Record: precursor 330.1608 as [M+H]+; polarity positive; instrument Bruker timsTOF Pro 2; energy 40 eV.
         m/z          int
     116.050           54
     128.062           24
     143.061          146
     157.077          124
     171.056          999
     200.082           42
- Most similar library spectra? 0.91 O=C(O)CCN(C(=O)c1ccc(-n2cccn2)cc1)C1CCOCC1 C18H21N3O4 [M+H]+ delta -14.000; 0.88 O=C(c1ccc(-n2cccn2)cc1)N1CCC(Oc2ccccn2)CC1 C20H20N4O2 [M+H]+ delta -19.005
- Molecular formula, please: C21H19N3O
- State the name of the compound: 4-phenyl-1-[4-(1H-pyrazol-1-yl)benzoyl]-1,2,3,6-tetrahydropyridine
- Connectivity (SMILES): O=C(c1ccc(-n2cccn2)cc1)N1CC=C(c2ccccc2)CC1
